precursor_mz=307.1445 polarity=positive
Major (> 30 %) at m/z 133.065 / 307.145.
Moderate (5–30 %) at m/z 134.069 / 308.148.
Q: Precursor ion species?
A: [M+H]+
Q: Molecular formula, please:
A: C19H18N2O2
Q: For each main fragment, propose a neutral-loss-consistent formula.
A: 133.065 C9H9O+
Q: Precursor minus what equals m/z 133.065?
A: C10H10N2O
Q: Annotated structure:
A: Cc1ccc2nc(CCc3ccc4c(c3)CCO4)[nH]c(=O)c2c1
Q: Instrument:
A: Bruker timsTOF Pro 2
Q: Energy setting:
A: 20 eV
Q: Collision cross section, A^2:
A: 172.0
